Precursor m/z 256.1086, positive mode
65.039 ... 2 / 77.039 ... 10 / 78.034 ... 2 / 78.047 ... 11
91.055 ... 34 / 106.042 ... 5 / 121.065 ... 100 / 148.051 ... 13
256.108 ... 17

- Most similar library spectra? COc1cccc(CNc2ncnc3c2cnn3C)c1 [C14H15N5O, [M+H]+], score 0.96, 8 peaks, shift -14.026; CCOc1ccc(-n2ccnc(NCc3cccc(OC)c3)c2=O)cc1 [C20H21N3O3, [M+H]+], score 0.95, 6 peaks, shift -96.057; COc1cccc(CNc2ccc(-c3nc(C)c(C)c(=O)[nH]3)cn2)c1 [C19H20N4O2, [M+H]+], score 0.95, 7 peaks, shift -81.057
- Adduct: [M+H]+
- Candidate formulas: C9H16F3N3S (-1.5 ppm), C14H13N3O2 (+2.1 ppm), C8H15F2N3O4 (-6.8 ppm); 16 CHNOPSFCl formulas within 10 ppm
- State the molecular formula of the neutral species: C14H13N3O2
- Major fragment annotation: 148.051 C7H6N3O+, 121.065 C8H9O+, 91.055 C7H7+
- Can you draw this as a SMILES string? n1(Cc2cccc(OC)c2)nc2ccccn2c1=O
- MS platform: Bruker timsTOF Pro 2
- Energy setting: 20/40/60 eV combined
- CCS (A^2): 158.8
